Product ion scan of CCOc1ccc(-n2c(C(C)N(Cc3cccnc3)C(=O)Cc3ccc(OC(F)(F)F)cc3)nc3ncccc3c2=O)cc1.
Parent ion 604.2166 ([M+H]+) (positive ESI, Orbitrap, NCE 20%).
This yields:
m/z:135.0914 intensity:54 ann:C8H11N2+, m/z:268.1080 intensity:100 ann:C15H14N3O2+, m/z:402.1925 intensity:32 ann:C23H24N5O2+, m/z:604.2158 intensity:13 ann:C32H29F3N5O4+
